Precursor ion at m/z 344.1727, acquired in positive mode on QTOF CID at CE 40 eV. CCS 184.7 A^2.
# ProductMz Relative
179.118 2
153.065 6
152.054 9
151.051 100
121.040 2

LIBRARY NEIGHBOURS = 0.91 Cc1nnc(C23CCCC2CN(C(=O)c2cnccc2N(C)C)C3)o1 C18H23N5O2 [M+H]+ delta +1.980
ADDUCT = [M+H]+
NEUTRAL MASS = 343.1644
FORMULA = C17H21N5O3
FRAGMENTS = 153.065 C7H9N2O2+; 151.051 C7H7N2O2+
RDBE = 10
SMILES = COc1nc(C)ncc1C(=O)N1CC2CCCC2(c2nc(C)no2)C1
